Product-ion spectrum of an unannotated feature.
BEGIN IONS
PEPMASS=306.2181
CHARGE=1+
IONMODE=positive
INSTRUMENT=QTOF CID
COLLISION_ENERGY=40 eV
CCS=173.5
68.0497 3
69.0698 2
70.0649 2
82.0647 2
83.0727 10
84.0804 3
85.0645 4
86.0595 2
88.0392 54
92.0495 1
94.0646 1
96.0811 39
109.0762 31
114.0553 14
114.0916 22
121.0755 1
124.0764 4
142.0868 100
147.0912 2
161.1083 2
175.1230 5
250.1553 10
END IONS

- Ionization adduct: [M+H]+
- Monoisotopic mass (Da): 305.2103
- Precursor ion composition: C17H28N3O2+
- The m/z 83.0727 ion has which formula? C5H9N+
- Molecular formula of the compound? C17H27N3O2
- Deduced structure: c1(NC2CCN(CC(=O)OC(C)(C)C)CC2)cccc(C)n1
